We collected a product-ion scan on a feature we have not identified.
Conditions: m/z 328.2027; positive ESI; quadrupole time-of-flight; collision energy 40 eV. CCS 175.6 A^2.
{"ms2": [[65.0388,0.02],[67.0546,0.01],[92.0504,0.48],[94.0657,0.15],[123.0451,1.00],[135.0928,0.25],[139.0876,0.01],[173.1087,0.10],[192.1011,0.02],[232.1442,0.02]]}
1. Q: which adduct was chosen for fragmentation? [M+H]+
2. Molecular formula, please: C19H25N3O2
3. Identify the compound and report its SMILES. Cc1cc(C)c(C(=O)N2CCC(CN(C)Cc3cccnc3)C2)o1
